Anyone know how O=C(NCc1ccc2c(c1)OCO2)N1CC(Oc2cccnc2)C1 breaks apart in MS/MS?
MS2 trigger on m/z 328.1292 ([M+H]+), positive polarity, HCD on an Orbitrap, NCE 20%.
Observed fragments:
[328.1291,0.06] = C17H18N3O4+
[206.0925,0.36] = C10H12N3O2+
[177.0660,0.16] = C9H9N2O2+
[135.0440,1.00] = C8H7O2+
[96.0443,0.10] = C5H6NO+
